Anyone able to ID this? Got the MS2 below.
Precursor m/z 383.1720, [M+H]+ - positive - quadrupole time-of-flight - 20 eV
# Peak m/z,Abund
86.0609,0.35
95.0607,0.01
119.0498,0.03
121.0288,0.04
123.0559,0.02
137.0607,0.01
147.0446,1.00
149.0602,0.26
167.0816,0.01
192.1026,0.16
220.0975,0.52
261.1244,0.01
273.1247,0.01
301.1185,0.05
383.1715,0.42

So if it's [M+H]+, the molecule itself is 383.1720 - 1.0073 = 382.1647 Da.
92 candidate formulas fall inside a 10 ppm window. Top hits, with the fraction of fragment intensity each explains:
C13H22N10O2S -0.2 ppm, 100%
C20H22N4O4 +1.6 ppm, 100%
C10H20F2N10O4 +2.7 ppm, 100%
Result: C20H22N4O4 (+1.6 ppm, RDBE 12). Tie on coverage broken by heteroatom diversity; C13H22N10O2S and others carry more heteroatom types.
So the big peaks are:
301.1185 C16H17N2O4+, loss of C4H6N2
220.0975 C12H14NO3+, loss of C8H9N3O
192.1026 C11H14NO2+, loss of C9H9N3O2
149.0602 C9H9O2+, loss of C11H14N4O2
147.0446 C9H7O2+, loss of C11H16N4O2
121.0288 C7H5O2+, loss of C13H18N4O2
119.0498 C8H7O+, loss of C12H16N4O3
86.0609 C4H8NO+, loss of C16H15N3O3
Interpreted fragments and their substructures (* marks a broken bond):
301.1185 *Cc1cc(C(=O)N(CC)CC2COc3ccccc3O2)no1
220.0975 *C(=O)N(CC)CC1COc2ccccc2O1
192.1026 *N(CC)CC1COc2ccccc2O1
149.0602 *CC1COc2ccccc2O1
The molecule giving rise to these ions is CCN(CC1COc2ccccc2O1)C(=O)c1cc(Cn2cc(C)cn2)on1 (C20H22N4O4).
